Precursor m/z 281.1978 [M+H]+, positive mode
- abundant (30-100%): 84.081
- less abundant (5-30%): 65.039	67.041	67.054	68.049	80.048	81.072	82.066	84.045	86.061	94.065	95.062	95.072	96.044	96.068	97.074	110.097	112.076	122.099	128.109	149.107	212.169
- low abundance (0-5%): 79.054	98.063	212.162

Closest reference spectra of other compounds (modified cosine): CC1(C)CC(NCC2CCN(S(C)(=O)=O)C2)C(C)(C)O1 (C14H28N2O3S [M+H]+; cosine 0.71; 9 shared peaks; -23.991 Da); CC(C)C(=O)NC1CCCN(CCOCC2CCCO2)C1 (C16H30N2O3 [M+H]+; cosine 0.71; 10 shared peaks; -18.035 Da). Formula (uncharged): C14H24N4O2. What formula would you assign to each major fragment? 128.109 C7H14NO+; 110.097 C7H12N+; 95.072 C6H9N+; 84.081 C5H10N+; 84.045 C4H6NO+; 82.066 C5H8N+; 68.049 C4H6N+; 67.054 C5H7+. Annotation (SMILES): CC(C)COC1CCN(C(=O)CCn2ccnn2)CC1. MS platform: Bruker timsTOF Pro 2. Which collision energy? 60 eV. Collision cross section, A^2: 175.2.
